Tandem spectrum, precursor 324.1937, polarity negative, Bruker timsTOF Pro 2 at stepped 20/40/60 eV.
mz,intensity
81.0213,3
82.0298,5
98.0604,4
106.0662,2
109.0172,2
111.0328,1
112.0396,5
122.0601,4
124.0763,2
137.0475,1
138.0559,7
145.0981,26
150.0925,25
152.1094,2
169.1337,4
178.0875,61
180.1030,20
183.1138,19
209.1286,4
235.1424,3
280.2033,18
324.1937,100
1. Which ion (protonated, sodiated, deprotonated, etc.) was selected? [M-H]-
2. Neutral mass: 325.2002
3. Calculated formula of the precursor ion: C16H26N3O4-
4. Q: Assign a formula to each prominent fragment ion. 183.1138 C9H15N2O2-; 180.1030 C10H14NO2-; 178.0875 C10H12NO2-; 150.0925 C9H12NO-; 145.0981 C6H13N2O2-
5. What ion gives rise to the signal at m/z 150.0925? C9H12NO-
6. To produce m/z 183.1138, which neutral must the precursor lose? C7H11NO2
7. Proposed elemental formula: C16H27N3O4
8. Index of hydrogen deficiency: 5
9. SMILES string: C1(=O)CC(C(=O)N(CCN(C)C)CC(=O)O)CN1C1CCCC1
